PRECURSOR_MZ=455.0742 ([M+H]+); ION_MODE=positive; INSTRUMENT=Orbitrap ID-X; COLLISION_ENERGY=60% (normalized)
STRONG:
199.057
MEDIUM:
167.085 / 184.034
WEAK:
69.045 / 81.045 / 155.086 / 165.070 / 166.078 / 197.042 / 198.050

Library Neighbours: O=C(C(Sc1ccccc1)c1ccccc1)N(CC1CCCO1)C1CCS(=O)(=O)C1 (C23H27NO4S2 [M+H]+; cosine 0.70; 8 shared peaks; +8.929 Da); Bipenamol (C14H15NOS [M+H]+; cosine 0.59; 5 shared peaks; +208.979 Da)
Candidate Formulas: C11H21ClF2N6O5S2 (-0.5 ppm), C24H20Cl2N2OS (-0.9 ppm), C13H25Cl2N2O9P (-1.2 ppm), C25H9F3N4O2 (-1.8 ppm), C10H25Cl2N8O2PS2 (+2.8 ppm); 214 CHNOPSFCl formulas within 5 ppm
Formula: C24H20Cl2N2OS
Fragments: 199.057 C13H11S+, 184.034 C12H8S+, 69.045 C3H5N2+
Class: Thioethers / Aryl thioethers
Groups: benzene ring, imidazole, aryl chloride
Smiles: Clc1ccc(C(Cn2ccnc2)OCc2ccc(Sc3ccccc3)cc2)c(Cl)c1
Name: Fenticonazole
